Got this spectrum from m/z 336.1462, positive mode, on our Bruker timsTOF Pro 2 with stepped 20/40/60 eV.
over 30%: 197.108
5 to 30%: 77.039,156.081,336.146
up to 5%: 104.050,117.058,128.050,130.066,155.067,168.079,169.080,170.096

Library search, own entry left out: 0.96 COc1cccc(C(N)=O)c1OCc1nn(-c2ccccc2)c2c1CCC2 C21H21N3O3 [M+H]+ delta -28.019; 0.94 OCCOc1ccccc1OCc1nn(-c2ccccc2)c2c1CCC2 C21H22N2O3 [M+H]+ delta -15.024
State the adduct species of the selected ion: [M+H]+
What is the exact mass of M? 335.1382
What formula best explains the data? C18H17N5O2
Assign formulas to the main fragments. 197.108 C13H13N2+, 77.039 C6H5+
Structure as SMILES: O=C(NCc1nn(-c2ccccc2)c2c1CCC2)c1ccc(=O)[nH]n1
